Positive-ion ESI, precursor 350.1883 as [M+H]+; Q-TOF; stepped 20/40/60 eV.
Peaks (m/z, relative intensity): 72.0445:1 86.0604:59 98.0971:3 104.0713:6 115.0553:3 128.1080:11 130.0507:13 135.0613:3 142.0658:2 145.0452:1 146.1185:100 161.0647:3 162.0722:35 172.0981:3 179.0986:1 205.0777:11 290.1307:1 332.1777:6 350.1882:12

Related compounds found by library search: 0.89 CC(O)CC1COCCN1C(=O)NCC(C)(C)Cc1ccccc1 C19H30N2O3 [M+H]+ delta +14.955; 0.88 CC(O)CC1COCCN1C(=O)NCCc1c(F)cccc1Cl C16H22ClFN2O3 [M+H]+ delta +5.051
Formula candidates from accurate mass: C20H28ClNO2 (+0.5 ppm), C18H24FN3O3 (+2.4 ppm), C26H23N (-5.8 ppm), C18H27ClF3N (+7.5 ppm), C16H32NO3PS (-8.7 ppm); 39 CHNOPSFCl formulas within 10 ppm
Determine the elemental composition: C18H24FN3O3
Molecular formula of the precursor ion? C18H25FN3O3+
Fragment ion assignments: 332.1777 C18H23FN3O2+, 205.0777 C11H10FN2O+, 162.0722 C10H9FN+, 146.1185 C7H16NO2+, 128.1080 C7H14NO+, 86.0604 C4H8NO+
2D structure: CC(O)CC1COCCN1C(=O)NCCc1c[nH]c2cc(F)ccc12
